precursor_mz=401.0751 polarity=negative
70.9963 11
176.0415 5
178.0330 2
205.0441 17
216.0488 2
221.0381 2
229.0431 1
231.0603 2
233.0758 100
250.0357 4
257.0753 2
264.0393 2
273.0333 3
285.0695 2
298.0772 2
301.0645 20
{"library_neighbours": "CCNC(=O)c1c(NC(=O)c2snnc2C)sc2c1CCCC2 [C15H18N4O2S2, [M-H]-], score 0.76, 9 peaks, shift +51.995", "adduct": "[M-H]-", "neutral_mass": "402.0820", "formula": "C18H18N4O3S2", "precursor_ion": "C18H17N4O3S2-", "groups": "amide; furan; thiophene", "smiles": "Cc1nnsc1C(=O)Nc1sc2c(c1C(=O)NCc1ccco1)CCCC2", "instrument": "Bruker timsTOF Pro 2", "collision_energy": "40 eV", "ccs": "194.1"}
